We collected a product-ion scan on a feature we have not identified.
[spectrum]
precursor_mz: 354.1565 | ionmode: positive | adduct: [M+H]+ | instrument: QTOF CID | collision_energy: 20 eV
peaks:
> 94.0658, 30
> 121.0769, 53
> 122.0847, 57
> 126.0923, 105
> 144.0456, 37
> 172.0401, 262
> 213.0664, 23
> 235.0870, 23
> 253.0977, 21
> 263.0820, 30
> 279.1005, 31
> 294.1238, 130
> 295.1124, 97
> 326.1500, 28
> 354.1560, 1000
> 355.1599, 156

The [M+H]+ assignment implies a neutral mass of 354.1565 - 1.0073 = 353.1492 Da.
10 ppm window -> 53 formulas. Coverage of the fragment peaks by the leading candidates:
C18H19N5O3 +1.2 ppm, 86%
C15H20FN5O4 -2.0 ppm, 77%
C10H23N7O5S +3.1 ppm, 82%
C13H25F2N5S2 -7.7 ppm, 80%
The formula C18H19N5O3 best accounts for the observed fragments, at +1.2 ppm and RDBE 12.
Can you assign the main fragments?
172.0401 C10H6NO2+, loss of C8H14N4O
144.0456 C9H6NO+, loss of C9H14N4O2
122.0847 C7H10N2+, loss of C11H10N3O3
121.0769 C7H9N2+, loss of C11H11N3O3
For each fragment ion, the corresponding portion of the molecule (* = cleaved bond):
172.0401 *C(=O)c1cc(O)nc2ccccc12
144.0456 *c1cc(O)nc2ccccc12
Structure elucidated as Oc1cc(C(=O)N2CC(OC)C(c3cn(C)nn3)C2)c2ccccc2n1; its formula is C18H19N5O3.
